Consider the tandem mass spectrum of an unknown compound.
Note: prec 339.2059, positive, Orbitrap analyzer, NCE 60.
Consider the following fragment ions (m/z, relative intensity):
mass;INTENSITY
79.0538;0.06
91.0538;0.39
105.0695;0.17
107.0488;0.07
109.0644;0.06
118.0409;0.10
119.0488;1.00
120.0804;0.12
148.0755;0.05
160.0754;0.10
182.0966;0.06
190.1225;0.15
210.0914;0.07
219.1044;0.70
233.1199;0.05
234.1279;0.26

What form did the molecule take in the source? [M+H]+
Neutral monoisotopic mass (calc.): 338.1994
Q: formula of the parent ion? C21H27N2O2+
Peak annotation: 234.1279 C17H16N+; 219.1044 C16H13N+; 190.1225 C12H16NO+; 160.0754 C10H10NO+; 120.0804 C8H10N+; 119.0488 C8H7O+; 105.0695 C8H9+; 91.0538 C7H7+
Ion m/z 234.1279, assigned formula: C17H16N+
Neutral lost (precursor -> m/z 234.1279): C4H11NO2
Peaks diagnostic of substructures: 91.0538 = benzyl/tropylium
What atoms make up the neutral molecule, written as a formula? C21H26N2O2
What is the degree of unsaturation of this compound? 10
Which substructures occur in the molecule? amide, tertiary amine, benzene ring, morpholine
What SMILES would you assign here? CC(C)c1ccccc1NC(=O)c1ccc(CN2CCOCC2)cc1
Exam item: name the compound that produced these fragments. N-(2-isopropylphenyl)-4-(4-morpholinylmethyl)benzamide
